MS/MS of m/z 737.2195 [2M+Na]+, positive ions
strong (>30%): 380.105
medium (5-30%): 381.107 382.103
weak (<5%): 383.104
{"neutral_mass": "357.1147", "formula": "C18H19N3O3S", "instrument": "Bruker timsTOF Pro 2", "collision_energy": "40 eV", "ccs": "260.6"}
